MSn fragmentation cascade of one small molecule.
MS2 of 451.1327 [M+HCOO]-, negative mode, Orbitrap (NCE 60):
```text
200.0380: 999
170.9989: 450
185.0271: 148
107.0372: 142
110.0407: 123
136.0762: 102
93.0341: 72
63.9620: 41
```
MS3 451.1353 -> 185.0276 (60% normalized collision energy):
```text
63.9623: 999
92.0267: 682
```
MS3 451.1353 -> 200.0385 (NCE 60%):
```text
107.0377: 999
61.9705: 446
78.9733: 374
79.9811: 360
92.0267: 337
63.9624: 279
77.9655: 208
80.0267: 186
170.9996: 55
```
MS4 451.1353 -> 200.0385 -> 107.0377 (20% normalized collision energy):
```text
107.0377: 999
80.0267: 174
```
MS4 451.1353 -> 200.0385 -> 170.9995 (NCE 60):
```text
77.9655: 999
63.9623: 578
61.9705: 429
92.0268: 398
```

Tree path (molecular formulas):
C21H24FN2O6S- -(C13H15FN2O3)-> C8H9O3S-
C21H24FN2O6S- -(C13H14FNO3)-> C8H10NO3S- -(C2H5O2S)-> C6H5NO-
C21H24FN2O6S- -(C13H14FNO3)-> C8H10NO3S- -(C2H5)-> C6H5NO3S-
Suggest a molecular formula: C20H23FN2O4S
What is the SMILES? c1cc(OCC)cc(S(=O)(=O)N2CCC(C(=O)Nc3ccc(F)cc3)CC2)c1
